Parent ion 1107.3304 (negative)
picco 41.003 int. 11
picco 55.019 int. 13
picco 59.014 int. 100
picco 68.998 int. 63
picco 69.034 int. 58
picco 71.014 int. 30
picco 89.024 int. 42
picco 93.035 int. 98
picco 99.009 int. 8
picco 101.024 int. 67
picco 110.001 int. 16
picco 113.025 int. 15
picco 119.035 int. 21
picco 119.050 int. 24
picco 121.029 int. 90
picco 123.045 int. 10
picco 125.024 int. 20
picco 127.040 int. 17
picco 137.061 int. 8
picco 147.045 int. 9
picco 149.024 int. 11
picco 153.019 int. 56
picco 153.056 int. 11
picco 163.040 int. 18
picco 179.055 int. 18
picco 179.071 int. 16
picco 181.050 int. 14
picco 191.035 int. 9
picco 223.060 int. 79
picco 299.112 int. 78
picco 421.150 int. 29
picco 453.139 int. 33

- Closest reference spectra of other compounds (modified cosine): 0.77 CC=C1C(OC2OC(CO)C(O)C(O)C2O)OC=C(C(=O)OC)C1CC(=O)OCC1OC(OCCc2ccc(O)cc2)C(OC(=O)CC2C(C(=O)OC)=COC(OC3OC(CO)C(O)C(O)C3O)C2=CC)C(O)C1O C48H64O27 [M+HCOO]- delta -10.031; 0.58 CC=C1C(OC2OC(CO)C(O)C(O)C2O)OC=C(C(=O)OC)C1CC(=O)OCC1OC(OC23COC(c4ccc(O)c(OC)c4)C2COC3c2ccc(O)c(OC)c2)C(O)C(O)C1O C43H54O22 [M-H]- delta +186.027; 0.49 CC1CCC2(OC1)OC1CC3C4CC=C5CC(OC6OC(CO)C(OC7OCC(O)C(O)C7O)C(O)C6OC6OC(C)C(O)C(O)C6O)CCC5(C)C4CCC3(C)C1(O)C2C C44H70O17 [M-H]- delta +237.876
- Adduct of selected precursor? [M+Cl]-
- Formula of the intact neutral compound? C48H64O27
- Annotated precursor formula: C48H64ClO27-
- For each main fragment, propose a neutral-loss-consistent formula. 299.112 C14H19O7-, 153.019 C7H5O4-, 101.024 C4H5O3-, 89.024 C3H5O3-, 71.014 C3H3O2-, 69.034 C4H5O-, 68.998 C3HO2-, 59.014 C2H3O2-
- IHD? 17
- State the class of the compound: Saccharolipids
- How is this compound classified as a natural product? Terpenoids; Monoterpenoids; Secoiridoid monoterpenoids
- Functional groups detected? ester; alcohol; methoxy; glycoside; benzene ring
- 2D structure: C1(=CC)C(OC2OC(CO)C(O)C(O)C2O)OC=C(C(=O)OC)C1CC(=O)OCC1OC(OCCc2ccc(OC(=O)CC3C(C(=O)OC)=COC(OC4OC(CO)C(O)C(O)C4O)C3=CC)cc2)C(O)C(O)C1O
- Name: GI-3
- Which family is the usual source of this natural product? Oleaceae
- Instrument: Orbitrap ID-X, MSn scans merged into one pseudo-MS2
- Collision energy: stepped or merged NCE 20/30/40/60
